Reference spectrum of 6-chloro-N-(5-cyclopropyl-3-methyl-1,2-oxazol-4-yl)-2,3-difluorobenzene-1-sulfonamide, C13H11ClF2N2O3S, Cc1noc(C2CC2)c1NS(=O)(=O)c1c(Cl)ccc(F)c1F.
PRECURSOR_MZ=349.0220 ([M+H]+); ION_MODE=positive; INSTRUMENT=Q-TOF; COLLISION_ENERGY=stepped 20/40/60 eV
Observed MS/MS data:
69.0343	52
69.0456	23	C3H5N2+
95.0609	10	C5H7N2+
96.9845	10
109.0766	17	C6H9N2+
110.0839	9	C6H10N2+
112.0762	21
122.9815	11
123.0557	40	C6H7N2O+
134.9812	7
138.0793	65	C7H10N2O+
146.9814	25	C6H2ClF2+
166.9532	22	C5H2ClF2S+
174.9876	10
194.9482	100	C6H2ClF2OS+
349.0225	35	C13H12ClF2N2O3S+
Ion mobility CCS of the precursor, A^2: 168.3
